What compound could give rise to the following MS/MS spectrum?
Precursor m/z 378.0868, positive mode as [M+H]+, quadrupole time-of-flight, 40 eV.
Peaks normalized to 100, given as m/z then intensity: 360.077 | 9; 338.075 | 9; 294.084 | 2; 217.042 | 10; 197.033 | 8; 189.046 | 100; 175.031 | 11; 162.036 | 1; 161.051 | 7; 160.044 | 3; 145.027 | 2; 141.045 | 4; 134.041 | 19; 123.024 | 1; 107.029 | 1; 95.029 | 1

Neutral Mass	377.0787
Precursor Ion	C18H12F4N3O2+
Fragments	360.077 C18H10F4N3O+; 338.075 C18H10F2N3O2+; 217.042 C11H6FN2O2+
Neutral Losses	H2O (water) to 360.077
Formula	C18H11F4N3O2
Rdbe	13
Groups	amide, benzene ring, trifluoromethyl, aryl fluoride
Smiles	c1(C(=O)Nc2ccccc2C(F)(F)F)nn(-c2ccc(F)cc2)ccc1=O
